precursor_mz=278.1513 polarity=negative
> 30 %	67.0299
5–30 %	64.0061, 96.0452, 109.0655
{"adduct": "[M-H]-", "formula": "C14H21N3O3", "fragments": "109.0655 C7H9O-, 96.0452 C5H6NO-, 67.0299 C3H3N2-", "smiles": "C(CC(=O)N1CCCC(CC(=O)O)CC1)n1cccn1", "instrument": "Bruker timsTOF Pro 2", "collision_energy": "60 eV", "ccs": "174.8"}
